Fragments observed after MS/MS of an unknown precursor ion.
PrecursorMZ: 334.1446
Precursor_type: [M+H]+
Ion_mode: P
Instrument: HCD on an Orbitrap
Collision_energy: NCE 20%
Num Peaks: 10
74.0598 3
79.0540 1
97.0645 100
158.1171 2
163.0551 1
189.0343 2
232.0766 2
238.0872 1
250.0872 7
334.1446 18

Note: [M+H]+ assumed; M = 334.1446 - 1.0073 = 333.1373 Da.
Accurate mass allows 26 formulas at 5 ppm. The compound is C18H20FNO4 (-0.9 ppm, 9 rings plus double bonds).
Given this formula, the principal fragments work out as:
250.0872 C13H13FNO3+, loss of C5H8O
97.0645 C6H9O+, loss of C12H12FNO3
Identified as 1-{1,8-dioxa-4-azaspiro[5.5]undecan-4-yl}-2-(6-fluoro-1-benzofuran-3-yl)ethan-1-one (C18H20FNO4); SMILES: O=C(Cc1coc2cc(F)ccc12)N1CCOC2(CCCOC2)C1
